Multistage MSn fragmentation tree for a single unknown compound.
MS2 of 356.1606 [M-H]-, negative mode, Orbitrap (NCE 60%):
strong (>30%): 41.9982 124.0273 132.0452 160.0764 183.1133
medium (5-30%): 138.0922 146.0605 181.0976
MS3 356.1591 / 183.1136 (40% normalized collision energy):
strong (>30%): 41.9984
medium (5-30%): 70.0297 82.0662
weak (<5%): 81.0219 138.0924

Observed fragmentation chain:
C19H22N3O4-, minus C10H7NO2 gives C9H15N2O2-
{"formula": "C19H23N3O4", "class": "Indoles and derivatives / Pyrroloindoles", "smiles": "CC(=O)N1c2ccccc2C2(O)CC3C(=O)NC(CC(C)C)C(=O)N3C12", "name": "Protubonine A"}
